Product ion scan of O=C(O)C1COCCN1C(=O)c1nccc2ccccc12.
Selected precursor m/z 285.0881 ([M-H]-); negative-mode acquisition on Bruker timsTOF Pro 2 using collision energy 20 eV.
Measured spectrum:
[128.0503 20] C9H6N-
[144.0453 21]
[172.0401 100]
[213.1033 9] C13H13N2O-
[241.1010 3]
[285.0883 7] C15H13N2O4-
CCS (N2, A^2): 176.5
